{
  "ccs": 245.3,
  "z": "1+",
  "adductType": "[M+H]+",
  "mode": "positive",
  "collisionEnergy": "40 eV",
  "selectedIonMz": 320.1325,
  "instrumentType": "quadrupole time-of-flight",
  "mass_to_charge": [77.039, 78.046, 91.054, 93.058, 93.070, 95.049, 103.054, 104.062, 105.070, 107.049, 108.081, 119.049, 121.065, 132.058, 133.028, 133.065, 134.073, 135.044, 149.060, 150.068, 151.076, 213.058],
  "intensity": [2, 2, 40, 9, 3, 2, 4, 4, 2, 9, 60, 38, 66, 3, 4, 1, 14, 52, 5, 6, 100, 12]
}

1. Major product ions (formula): 213.058 C10H13O3S+, 134.073 C9H10O+, 108.081 C7H10N+, 107.049 C7H7O+, 104.062 C8H8+, 103.054 C8H7+, 93.058 C6H7N+, 91.054 C7H7+
2. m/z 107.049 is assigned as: C7H7O+
3. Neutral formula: C17H21NO3S
4. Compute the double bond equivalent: 8
5. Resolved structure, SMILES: COc1cc(C(C)Nc2cccc(C)c2)ccc1S(C)(=O)=O
